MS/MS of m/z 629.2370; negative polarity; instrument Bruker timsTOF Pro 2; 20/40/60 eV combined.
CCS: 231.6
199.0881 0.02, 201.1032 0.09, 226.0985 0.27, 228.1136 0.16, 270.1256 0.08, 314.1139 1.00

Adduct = [2M-H]-
Formula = C16H17N3O4
Fragments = 314.1139 C16H16N3O4-, 270.1256 C15H16N3O2-, 228.1136 C13H14N3O-, 226.0985 C13H12N3O-
Smiles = Cc1nc(-c2cccc(C(=O)N3CCCCC3C(=O)O)c2)no1
